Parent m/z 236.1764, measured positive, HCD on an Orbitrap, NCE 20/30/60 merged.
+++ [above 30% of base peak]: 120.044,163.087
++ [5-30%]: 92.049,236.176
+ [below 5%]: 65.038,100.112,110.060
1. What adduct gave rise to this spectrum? [M+H]+
2. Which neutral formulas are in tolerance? C10H22FN3O2 (-2.0 ppm), C13H21N3O (+2.8 ppm), C11H26NO2P (-4.2 ppm), C12H26ClNO (-5.0 ppm)
3. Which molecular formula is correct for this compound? C13H21N3O
4. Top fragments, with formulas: 163.087 C9H11N2O+, 120.044 C7H6NO+, 92.049 C6H6N+
5. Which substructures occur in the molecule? amide, tertiary amine, aniline nitrogen, benzene ring
6. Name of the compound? Procainamide
7. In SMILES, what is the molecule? CCN(CC)CCNC(=O)c1ccc(N)cc1
